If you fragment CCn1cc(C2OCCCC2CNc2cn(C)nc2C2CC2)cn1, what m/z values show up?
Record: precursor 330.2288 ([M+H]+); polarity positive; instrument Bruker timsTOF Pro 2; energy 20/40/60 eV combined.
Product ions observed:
330.228 5 C18H28N5O+
181.134 97 C10H17N2O+
163.124 3 C10H15N2+
150.103 100 C8H12N3+
149.108 2 C9H13N2+
135.092 4 C8H11N2+
134.073 18 C7H8N3+
133.077 13 C8H9N2+
123.092 4 C7H11N2+
121.077 5 C7H9N2+
119.061 5 C7H7N2+
109.077 16 C6H9N2+
108.081 2
107.061 8 C6H7N2+
106.066 4 C7H8N+
94.066 3 C6H8N+
92.050 3 C6H6N+
82.066 7 C5H8N+
81.046 4 C4H5N2+
80.050 4 C5H6N+
CCS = 183.3
